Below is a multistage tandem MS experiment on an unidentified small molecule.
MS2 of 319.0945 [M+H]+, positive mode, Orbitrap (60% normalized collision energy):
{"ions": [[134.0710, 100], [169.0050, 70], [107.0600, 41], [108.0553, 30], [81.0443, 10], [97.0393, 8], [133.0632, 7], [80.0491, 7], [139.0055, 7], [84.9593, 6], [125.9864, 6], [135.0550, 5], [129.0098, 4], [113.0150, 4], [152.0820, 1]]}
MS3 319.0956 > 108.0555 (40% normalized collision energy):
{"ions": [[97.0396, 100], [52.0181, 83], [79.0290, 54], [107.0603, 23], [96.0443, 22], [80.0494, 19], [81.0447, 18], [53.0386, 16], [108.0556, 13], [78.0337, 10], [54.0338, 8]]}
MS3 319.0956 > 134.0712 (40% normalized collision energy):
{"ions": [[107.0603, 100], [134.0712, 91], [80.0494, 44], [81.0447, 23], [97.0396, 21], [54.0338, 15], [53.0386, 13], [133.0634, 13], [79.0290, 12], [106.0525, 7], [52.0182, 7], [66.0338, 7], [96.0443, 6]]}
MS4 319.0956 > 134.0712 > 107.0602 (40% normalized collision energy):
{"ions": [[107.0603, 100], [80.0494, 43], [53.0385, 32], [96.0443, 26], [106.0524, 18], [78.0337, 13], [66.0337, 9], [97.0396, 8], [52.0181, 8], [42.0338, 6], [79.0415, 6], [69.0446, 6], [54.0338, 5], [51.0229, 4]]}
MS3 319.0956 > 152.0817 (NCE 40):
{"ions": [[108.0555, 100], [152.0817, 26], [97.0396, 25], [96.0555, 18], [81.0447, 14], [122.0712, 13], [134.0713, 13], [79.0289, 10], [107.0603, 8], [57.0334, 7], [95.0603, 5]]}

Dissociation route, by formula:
C15H16ClN4O2+ -(C10H10ClNO2)-> C5H6N3+
C15H16ClN4O2+ -(C8H8ClNO2)-> C7H8N3+ -(CHN)-> C6H7N2+
Formula: C15H15ClN4O2
Smiles: c1cc(Cl)cc(C(=O)NC2CN(c3cnccn3)C2)c1OC
